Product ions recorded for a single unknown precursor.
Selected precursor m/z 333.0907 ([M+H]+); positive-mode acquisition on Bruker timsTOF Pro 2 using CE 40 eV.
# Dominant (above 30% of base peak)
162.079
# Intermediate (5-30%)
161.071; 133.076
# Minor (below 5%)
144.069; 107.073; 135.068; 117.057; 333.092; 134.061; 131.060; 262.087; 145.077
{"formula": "C16H16N2O4S", "groups": "lactam, methoxy, aniline nitrogen, sulfonamide, benzene ring", "smiles": "COc1ccccc1S(=O)(=O)Nc1ccc2c(c1)CCC(=O)N2", "name": "2-methoxy-N-(2-oxo-1,2,3,4-tetrahydroquinolin-6-yl)benzene-1-sulfonamide"}
